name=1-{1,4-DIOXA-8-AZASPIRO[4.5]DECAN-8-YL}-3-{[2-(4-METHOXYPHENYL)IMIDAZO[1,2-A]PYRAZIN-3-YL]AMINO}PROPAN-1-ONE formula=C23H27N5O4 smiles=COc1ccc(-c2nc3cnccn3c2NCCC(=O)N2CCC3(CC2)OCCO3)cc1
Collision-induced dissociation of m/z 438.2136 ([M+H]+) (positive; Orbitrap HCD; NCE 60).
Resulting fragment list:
253.1087 = 100; 214.0976 = 25; 106.0396 = 14; 221.0824 = 13; 83.0488 = 11; 238.0852 = 9; 142.0496 = 9; 97.0393 = 8; 109.0644 = 8; 198.1124 = 6; 267.0881 = 4; 240.1008 = 4
